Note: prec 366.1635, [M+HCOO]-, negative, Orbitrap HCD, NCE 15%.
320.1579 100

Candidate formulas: C17H21F2N3O (+0.1 ppm), C11H23N5O6 (+1.4 ppm), C14H28ClN3OS (+3.5 ppm), C20H20FN3 (+3.6 ppm), C12H21F6N3 (+4.1 ppm); 13 CHNOPSFCl formulas within 5 ppm. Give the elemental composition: C17H21F2N3O. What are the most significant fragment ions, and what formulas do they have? 320.1579 C17H20F2N3O-. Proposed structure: CCC(C)c1ccc(NC(=O)Cn2nc(C(F)F)cc2C)cc1.
